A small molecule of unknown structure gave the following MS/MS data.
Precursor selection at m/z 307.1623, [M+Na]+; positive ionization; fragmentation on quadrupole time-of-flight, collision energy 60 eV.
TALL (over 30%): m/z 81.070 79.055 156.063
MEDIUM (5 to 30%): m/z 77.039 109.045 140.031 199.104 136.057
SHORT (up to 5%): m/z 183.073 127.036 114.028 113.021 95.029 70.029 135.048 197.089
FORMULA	C14H24N2O4
NAME	3-[(carbamoylmethyl)(2-methylpropyl)carbamoyl]cyclohexane-1-carboxylic acid
SMILES	CC(C)CN(CC(N)=O)C(=O)C1CCCC(C(=O)O)C1
